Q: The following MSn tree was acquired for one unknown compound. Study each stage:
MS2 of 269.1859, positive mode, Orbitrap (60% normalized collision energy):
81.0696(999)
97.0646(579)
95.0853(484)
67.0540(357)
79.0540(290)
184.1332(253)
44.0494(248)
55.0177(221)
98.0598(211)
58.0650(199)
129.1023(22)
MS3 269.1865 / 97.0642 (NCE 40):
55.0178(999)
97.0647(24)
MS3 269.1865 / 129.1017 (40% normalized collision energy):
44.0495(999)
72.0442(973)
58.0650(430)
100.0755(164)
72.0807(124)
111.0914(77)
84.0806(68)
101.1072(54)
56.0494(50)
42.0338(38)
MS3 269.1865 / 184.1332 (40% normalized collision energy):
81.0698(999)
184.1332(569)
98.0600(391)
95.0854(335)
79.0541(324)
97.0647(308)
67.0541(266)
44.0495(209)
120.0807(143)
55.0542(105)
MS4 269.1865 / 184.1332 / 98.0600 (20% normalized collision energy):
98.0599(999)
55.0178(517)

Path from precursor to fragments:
C14H25N2O3+, minus C8H16N2O2 gives C6H9O+
C14H25N2O3+, minus C8H12O2 gives C6H13N2O+
C14H25N2O3+, minus C4H7NO gives C10H18NO2+, minus C5H10O gives C5H8NO+
- Precursor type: [M+H]+
- Suggest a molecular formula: C14H24N2O3
- Putative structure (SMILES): CCC1C(=O)NCCN1C(=O)CCC1CCCCO1
